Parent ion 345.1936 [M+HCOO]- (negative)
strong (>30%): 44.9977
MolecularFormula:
C17H24N4O
Elucidated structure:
Cc1ccc2c(c1)nc(CNC(=O)NCC1CCCC1)n2C
MS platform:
Orbitrap ID-X
Energy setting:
NCE 15%
